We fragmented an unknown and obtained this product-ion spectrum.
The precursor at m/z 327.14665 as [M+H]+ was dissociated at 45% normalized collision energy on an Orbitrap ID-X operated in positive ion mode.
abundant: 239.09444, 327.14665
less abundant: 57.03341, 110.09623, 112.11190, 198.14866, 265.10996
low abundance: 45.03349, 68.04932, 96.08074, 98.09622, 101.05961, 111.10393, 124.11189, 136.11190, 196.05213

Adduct [M+H]+ -> M = 327.14665 - 1.0073 = 326.1394 Da
Formula: C16H23ClN2O3, -1.1 ppm, RDBE 6 (one of 19 candidates at 5 ppm).
Product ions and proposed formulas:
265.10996 C14H18ClN2O+, loss of C2H6O2
239.09444 C12H16ClN2O+, loss of C4H8O2
198.14866 C11H20NO2+, loss of C5H4ClNO
112.11190 C7H14N+, loss of C9H10ClNO3
110.09623 C7H12N+, loss of C9H12ClNO3
98.09622 C6H12N+, loss of C10H12ClNO3
57.03341 C3H5O+, loss of C13H19ClN2O2
45.03349 C2H5O+, loss of C14H19ClN2O2
Taken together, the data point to 3-chloro-4-({1-[(1,4-dioxan-2-yl)methyl]piperidin-4-yl}methoxy)pyridine (C16H23ClN2O3; c1(Cl)cnccc1OCC1CCN(CC2COCCO2)CC1).
